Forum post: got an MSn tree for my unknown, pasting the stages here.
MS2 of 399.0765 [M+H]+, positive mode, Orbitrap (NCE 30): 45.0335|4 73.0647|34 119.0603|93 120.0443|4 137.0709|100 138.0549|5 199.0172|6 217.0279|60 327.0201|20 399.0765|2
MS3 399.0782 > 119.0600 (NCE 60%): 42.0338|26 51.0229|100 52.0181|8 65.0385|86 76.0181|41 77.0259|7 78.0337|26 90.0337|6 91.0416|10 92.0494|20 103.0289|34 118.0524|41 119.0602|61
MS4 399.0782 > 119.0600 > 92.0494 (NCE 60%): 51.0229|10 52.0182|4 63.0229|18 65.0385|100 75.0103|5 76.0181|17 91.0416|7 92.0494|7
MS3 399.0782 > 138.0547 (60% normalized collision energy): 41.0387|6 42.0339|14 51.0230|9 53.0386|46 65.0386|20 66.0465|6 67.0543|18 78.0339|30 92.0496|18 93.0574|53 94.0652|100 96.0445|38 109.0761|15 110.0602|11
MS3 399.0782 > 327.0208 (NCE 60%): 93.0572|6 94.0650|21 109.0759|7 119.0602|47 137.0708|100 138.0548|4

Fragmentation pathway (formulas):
C17H20ClN2O5S+ -(C10H13ClO5S)-> C7H7N2+ -(CHN)-> C6H6N+
C17H20ClN2O5S+ -(C4H8O)-> C13H12ClN2O4S+
{"formula": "C17H19ClN2O5S", "smiles": "COCC(C)Oc1ccc(Cl)cc1S(=O)(=O)NC(=O)c1ccnc(C)c1"}
